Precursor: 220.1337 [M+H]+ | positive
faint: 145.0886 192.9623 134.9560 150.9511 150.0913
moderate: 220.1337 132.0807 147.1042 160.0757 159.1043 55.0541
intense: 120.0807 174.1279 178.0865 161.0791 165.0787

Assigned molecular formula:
C13H17NO2
Formula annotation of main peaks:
178.0865 C10H12NO2+; 174.1279 C12H16N+; 165.0787 C9H11NO2+; 160.0757 C10H10NO+; 159.1043 C11H13N+; 147.1042 C10H13N+; 132.0807 C9H10N+; 120.0807 C8H10N+
What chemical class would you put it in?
Phenylpropanoic acids
Name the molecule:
alminoprofen
Structure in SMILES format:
C=C(C)CNc1ccc(C(C)C(=O)O)cc1
Which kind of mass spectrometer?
Orbitrap ID-X
Collision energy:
NCE 30
